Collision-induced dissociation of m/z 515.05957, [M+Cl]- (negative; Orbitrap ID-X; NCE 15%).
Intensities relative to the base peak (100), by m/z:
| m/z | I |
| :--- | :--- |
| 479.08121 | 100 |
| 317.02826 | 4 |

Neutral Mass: 480.0904
Formula: C21H20O13
Fragments: 479.08121 C21H19O13-
Neutral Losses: ClH (hydrogen chloride) to 479.08121
Class: Flavonoids / Flavonoid glycosides
Smiles: O=c1c(O)c(-c2ccc(O)c(O)c2)oc2cc(OC3OC(CO)C(O)C(O)C3O)c(O)c(O)c12
Name: Quercetagitrin
Main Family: Asteraceae
